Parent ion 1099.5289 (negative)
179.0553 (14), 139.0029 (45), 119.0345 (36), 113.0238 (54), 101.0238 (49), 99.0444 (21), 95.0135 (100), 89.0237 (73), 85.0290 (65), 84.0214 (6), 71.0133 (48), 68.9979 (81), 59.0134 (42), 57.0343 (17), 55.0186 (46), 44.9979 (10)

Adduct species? [M-H]-
Which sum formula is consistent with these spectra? C54H84O23
Ion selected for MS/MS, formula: C54H83O23-
Exam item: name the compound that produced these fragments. Sodium aescinate
Identify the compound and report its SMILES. CC(=O)OC(C)C(C)C(=O)OCC12C3CC4(C)C(=CCC5C6(C)CCC(OC7OC(C(=O)O)C(OC8OC(CO)C(O)C(O)C8O)C(O)C7OC7OCC(O)C(O)C7O)C(C)(CO)C6CCC54C)C1CC(C)(C)C(O3)C2O
Instrument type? Orbitrap ID-X, MSn scans merged into one pseudo-MS2
Energy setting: merged NCE 20/30/40/60
